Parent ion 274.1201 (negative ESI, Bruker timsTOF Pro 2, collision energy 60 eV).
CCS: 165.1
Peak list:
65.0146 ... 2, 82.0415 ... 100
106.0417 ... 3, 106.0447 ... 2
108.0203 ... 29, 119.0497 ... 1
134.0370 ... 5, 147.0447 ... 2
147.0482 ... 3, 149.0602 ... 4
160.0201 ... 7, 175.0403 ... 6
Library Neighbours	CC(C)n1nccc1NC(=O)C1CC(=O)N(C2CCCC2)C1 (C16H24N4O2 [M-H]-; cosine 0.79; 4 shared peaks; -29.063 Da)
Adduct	[M-H]-
Neutral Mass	275.1270
Candidate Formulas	C14H17N3O3 (+1.4 ppm), C11H18FN3O4 (-2.8 ppm), C13H22ClNO3 (-5.3 ppm); 16 CHNOPSFCl formulas within 10 ppm
Formula	C14H17N3O3
Fragments	175.0403 C10H7O3-, 149.0602 C9H9O2-, 108.0203 C4H2N3O-, 82.0415 C3H4N3-
Rdbe	8
Smiles	COc1cc(CCC(=O)Nc2cc[nH]n2)cc(OC)c1
